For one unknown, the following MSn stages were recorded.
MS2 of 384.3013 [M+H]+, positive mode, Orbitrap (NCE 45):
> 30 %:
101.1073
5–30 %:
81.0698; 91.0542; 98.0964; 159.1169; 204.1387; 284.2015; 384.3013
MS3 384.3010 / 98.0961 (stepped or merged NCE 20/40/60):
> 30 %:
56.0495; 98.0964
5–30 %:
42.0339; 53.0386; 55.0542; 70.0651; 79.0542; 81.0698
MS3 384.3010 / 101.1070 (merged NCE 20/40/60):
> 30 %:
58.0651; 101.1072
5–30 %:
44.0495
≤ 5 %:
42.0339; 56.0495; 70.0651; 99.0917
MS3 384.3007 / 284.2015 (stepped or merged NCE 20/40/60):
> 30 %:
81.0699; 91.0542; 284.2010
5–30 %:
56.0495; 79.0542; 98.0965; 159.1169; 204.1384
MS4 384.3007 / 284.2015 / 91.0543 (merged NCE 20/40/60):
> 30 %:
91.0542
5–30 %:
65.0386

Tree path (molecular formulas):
C24H38N3O+, minus C18H26N2O gives C6H12N+
C24H38N3O+, minus C19H25NO gives C5H13N2+
C24H38N3O+, minus C5H12N2 gives C19H26NO+, minus C12H19NO gives C7H7+
FORMULA: C24H37N3O
SMILES: C1(N2CCN(C)CC2)CCC(NC(=O)C2CCC(c3ccccc3)CC2)CC1
